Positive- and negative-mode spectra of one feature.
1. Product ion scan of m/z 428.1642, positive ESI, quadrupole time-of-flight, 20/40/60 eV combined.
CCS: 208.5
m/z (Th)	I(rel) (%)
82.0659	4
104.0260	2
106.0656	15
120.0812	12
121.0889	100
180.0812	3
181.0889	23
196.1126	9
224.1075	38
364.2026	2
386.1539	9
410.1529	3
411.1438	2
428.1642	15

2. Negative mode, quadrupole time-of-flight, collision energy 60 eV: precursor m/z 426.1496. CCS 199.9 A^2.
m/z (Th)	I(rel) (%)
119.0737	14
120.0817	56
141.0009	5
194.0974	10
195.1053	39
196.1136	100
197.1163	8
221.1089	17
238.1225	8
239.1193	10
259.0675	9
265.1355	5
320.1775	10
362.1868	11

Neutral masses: 427.1569 from 428.1642 as [M+H]+; 427.1569 from 426.1496 as [M-H]-.
Question: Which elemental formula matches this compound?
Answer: C22H25N3O4S
Question: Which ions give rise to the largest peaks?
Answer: from the [M+H]+ precursor, 386.1539 C20H24N3O3S+; 121.0889 C8H11N+; 120.0812 C8H10N+; 106.0656 C7H8N+; 82.0659 C5H8N+
Question: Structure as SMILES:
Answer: Cc1ccc(NS(=O)(=O)c2ccc(C(=O)N3C4CCC3CC(=O)NC4)cc2)cc1C
